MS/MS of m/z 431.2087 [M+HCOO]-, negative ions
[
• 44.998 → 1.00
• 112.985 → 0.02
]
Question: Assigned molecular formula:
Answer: C24H26N4O
Question: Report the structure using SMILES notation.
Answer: O=C(C1CC1c1ccc2ccccc2c1)N1CCn2c(nnc2C2CCCC2)C1
Question: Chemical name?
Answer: 3-cyclopentyl-7-[2-(naphthalen-2-yl)cyclopropanecarbonyl]-5H,6H,7H,8H-[1,2,4]triazolo[4,3-a]pyrazine
Question: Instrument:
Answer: Orbitrap ID-X
Question: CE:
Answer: NCE 15%
